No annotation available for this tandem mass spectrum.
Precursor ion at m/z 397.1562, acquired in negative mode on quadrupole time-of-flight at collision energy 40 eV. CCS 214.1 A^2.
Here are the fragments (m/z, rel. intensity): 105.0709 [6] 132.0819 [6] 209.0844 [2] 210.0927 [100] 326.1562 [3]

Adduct [M-H]- -> M = 397.1562 + 1.0073 = 398.1635 Da
Filtering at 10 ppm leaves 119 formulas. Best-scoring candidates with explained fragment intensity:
C12H21F3N8O4 -0.8 ppm, 100%
C25H22N2O3 +1.1 ppm, 100%
C22H23FN2O4 -1.8 ppm, 100%
Fragment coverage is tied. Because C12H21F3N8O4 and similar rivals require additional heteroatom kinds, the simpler C25H22N2O3 is chosen (+1.1 ppm; RDBE 16).
Fragment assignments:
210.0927 C14H12NO-, loss of C11H9NO2
132.0819 C9H10N-, loss of C16H11NO3
105.0709 C8H9-, loss of C17H12N2O3
With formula C25H22N2O3, the structure that explains the spectrum is O=C(NCC1Cc2ccccc21)C(=O)Nc1cccc(-c2ccc3c(c2)CCO3)c1.
